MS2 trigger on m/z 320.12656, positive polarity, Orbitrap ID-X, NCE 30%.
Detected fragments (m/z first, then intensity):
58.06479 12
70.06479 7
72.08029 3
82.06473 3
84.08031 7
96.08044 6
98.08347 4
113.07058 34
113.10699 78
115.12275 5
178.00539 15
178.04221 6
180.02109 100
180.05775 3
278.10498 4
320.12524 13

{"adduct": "[M+H]+", "neutral_mass": "319.1200", "formula": "C15H18ClN5O", "groups": "amide, tertiary amine, benzene ring, aryl chloride", "smiles": "CN1CCCN(C(=O)c2cn(-c3cccc(Cl)c3)nn2)CC1"}
